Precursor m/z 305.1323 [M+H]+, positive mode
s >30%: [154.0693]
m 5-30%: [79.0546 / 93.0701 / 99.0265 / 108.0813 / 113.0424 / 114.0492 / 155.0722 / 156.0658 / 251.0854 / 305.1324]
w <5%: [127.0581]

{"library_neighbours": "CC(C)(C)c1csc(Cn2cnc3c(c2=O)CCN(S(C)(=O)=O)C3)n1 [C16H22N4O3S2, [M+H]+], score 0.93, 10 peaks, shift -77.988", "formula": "C16H20N2O2S", "groups": "imide; thiazole", "smiles": "CC(C)(C)c1csc(CN2C(=O)C3CC=CCC3C2=O)n1", "instrument": "Bruker timsTOF Pro 2", "collision_energy": "40 eV", "ccs": "168.7"}
